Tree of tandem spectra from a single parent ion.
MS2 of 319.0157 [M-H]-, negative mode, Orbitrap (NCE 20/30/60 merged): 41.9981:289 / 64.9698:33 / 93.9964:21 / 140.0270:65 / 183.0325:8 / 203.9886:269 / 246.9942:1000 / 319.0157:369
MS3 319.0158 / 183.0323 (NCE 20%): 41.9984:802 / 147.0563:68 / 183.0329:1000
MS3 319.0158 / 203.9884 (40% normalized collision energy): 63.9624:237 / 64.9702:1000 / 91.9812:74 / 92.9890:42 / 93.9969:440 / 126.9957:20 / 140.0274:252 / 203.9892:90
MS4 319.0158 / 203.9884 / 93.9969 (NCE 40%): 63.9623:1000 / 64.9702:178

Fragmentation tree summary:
C11H12ClN2O5S-, minus C4H5NO3 gives C7H7ClNO2S-, minus C6H3Cl gives CH4NO2S-
1. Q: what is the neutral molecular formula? C11H13ClN2O5S
2. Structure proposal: c1(S(=O)(=O)N(C)CCC(=O)O)cc(Cl)cc(C(N)=O)c1
